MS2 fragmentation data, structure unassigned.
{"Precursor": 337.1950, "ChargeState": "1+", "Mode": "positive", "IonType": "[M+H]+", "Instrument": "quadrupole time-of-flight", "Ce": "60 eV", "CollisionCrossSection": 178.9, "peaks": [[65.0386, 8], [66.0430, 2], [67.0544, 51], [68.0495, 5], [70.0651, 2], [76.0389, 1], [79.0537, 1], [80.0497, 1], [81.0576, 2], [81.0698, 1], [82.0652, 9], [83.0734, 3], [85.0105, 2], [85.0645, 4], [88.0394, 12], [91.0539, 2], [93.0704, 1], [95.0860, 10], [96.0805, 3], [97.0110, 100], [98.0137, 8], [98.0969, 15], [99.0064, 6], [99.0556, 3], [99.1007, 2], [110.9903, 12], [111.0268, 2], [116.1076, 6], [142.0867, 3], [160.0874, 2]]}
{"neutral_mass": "336.1871", "precursor_ion": "C18H29N2O2S+", "fragments": "98.0969 C6H12N+, 97.0110 C5H5S+, 67.0544 C5H7+", "formula": "C18H28N2O2S", "rdbe": "6", "groups": "alcohol; urea; thiophene", "smiles": "C1(CNC(=O)N(C)CC2CC(O)C2)(c2cccs2)CCCCC1", "name": "3-[(3-hydroxycyclobutyl)methyl]-3-methyl-1-{[1-(thiophen-2-yl)cyclohexyl]methyl}urea"}
